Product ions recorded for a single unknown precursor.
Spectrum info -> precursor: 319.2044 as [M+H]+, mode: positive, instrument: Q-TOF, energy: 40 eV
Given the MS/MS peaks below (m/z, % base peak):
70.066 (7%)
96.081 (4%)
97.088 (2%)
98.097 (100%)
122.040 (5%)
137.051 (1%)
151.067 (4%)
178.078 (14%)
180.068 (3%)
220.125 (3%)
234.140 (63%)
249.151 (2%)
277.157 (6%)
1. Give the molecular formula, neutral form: C16H23FN6
2. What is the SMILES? c1(-c2nnnn2C(C)C)ccc(NC2CCN(C)CC2)cc1F
